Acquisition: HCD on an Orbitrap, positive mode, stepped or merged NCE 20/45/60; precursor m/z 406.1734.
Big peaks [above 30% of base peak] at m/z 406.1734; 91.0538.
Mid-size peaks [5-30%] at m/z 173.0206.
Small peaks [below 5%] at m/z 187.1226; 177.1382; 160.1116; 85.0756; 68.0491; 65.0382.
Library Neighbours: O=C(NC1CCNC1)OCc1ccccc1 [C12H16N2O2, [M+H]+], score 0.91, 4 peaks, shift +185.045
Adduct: [M+H]+
Neutral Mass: 405.1664
Candidate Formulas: C11H29ClFN9S2 (+0.3 ppm), C21H22F3N3O2 (-0.7 ppm), C12H24F4N7O2P (-1.0 ppm); 59 CHNOPSFCl formulas within 5 ppm
Formula: C21H22F3N3O2
Fragments: 177.1382 C11H17N2+, 173.0206 C8H4F3O+, 91.0538 C7H7+
Diagnostic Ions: 91.0538 = benzyl/tropylium
Smiles: O=C(CNC(=O)c1cccc(C(F)(F)F)c1)NC1CCN(Cc2ccccc2)C1
